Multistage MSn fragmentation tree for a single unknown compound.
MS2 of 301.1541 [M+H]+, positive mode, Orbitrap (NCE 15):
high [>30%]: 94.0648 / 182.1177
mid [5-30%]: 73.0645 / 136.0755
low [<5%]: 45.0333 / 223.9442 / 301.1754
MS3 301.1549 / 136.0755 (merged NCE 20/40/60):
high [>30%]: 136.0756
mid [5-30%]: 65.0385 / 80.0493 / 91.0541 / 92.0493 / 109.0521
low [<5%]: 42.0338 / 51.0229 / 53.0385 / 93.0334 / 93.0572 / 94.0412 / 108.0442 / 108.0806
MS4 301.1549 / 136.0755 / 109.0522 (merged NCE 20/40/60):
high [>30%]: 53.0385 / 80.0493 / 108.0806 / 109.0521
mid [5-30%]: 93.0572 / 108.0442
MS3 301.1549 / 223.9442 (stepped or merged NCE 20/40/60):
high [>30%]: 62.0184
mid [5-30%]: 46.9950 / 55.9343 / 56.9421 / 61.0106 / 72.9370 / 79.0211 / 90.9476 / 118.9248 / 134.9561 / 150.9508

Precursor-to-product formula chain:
C17H21N2O3+, minus C9H11NO2 gives C8H10NO+, minus C2H3 gives C6H7NO+
- So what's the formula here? C17H20N2O3
- Give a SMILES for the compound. c1(NC(=O)Nc2ccccc2)ccccc1OCCOCC
- Proper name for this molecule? N-[2-(2-ethoxyethoxy)phenyl]-N'-phenylurea
